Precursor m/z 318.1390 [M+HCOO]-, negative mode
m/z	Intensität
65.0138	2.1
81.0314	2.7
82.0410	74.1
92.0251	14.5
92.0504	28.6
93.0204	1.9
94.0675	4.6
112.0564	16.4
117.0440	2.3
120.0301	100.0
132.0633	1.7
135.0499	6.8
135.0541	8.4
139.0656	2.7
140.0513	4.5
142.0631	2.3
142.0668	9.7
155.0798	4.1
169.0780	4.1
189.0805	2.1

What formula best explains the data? C11H17F2N5O
Canonical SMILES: Cn1nncc1CNC(=O)NC1CCC(F)(F)CC1
Instrument: Bruker timsTOF Pro 2
Collision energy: 60 eV
Collision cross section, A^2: 171.6
